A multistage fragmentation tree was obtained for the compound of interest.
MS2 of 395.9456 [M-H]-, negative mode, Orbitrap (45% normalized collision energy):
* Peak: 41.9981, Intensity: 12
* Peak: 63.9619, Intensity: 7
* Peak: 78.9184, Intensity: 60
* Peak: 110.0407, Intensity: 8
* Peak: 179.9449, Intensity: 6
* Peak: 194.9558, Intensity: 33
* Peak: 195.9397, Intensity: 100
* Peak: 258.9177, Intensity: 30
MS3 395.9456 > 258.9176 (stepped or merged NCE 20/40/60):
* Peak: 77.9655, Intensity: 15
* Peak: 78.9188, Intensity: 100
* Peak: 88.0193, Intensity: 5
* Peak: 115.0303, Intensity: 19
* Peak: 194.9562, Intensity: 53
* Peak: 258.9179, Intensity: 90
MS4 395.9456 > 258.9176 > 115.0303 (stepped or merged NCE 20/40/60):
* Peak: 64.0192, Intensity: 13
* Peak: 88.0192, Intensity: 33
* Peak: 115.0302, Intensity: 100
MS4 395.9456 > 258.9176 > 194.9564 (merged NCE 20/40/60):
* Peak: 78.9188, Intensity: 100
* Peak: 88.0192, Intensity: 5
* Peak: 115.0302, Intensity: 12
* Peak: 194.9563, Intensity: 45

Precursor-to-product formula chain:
C14H8BrFN3O3S- -(C7H4FNO)-> C7H4BrN2O2S- -(BrHO2S)-> C7H3N2-
Which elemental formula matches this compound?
C14H9BrFN3O3S
Proposed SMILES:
N#Cc1cc(Br)cc(S(=O)(=O)NC(=O)Cc2ccc(F)cn2)c1
